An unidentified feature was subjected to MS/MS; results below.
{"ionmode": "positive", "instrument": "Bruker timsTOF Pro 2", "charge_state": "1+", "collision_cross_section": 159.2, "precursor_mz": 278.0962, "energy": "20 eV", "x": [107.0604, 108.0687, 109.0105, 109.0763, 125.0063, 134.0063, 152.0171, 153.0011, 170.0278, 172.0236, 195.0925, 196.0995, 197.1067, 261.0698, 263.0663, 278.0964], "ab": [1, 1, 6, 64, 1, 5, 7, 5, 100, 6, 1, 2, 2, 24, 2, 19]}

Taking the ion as [M+H]+, the neutral mass is 278.0962 - 1.0073 = 277.0889 Da.
10 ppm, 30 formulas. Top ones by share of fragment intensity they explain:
C11H9F2N7 +0.6 ppm, 84%
C13H15N3O2S +1.5 ppm, 96%
C10H16FN3O3S -2.6 ppm, 85%
best_formula=C13H15N3O2S ppm_error=+1.5 rdbe=8
My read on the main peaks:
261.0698 C13H13N2O2S+, loss of ammonia (H3N)
170.0278 C7H8NO2S+, loss of C6H8N2
153.0011 C7H5O2S+, loss of C6H11N3
152.0171 C7H6NOS+, loss of C6H10N2O
109.0763 C6H9N2+, loss of C7H7NO2S
109.0105 C6H5S+, loss of C7H11N3O2
Fragmentation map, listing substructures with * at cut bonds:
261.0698 *Cc1ccccc1S(=O)(=O)Nc1cnccc1C
170.0278 *S(=O)(=O)c1ccccc1CN
153.0011 *Cc1ccccc1S(*)(=O)=O
109.0763 *Nc1cnccc1C
Pretty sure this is Cc1ccncc1NS(=O)(=O)c1ccccc1CN - formula checks out as C13H15N3O2S.
